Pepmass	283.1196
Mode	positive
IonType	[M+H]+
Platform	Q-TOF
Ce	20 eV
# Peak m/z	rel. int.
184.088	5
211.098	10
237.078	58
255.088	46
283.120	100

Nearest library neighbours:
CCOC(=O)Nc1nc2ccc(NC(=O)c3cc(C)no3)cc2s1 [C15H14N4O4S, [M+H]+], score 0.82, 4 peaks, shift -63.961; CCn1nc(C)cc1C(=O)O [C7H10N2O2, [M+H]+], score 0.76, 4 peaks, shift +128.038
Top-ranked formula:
C15H14N4O2
Molecular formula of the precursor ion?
C15H15N4O2+
Major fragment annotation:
255.088 C13H11N4O2+; 237.078 C13H9N4O+; 211.098 C12H11N4+
SMILES:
CCOC(=O)Nc1c(-c2ccccc2)nc2ncccn12
What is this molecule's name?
ethyl N-{2-phenylimidazo[1,2-a]pyrimidin-3-yl}carbamate
